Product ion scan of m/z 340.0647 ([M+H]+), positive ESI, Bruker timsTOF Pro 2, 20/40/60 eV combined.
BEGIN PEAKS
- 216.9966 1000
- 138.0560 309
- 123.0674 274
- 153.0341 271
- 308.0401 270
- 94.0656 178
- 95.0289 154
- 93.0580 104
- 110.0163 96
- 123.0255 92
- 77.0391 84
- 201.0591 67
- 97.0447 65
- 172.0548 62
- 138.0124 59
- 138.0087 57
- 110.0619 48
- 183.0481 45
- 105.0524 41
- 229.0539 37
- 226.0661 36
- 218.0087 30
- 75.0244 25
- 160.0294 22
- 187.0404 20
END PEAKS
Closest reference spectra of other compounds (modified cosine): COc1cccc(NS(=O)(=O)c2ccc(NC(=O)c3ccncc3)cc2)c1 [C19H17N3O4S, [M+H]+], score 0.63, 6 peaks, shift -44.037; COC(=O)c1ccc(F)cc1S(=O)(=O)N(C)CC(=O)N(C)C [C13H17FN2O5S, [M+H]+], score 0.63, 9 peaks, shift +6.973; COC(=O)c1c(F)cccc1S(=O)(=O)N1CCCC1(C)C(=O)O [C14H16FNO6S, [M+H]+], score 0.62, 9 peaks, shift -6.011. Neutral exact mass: 339.0577. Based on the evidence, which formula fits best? C15H14FNO5S. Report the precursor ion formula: C15H15FNO5S+. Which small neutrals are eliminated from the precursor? CH4O (methanol) to 308.0401. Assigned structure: c1c(F)ccc(C(=O)OC)c1S(=O)(=O)Nc1cccc(OC)c1.
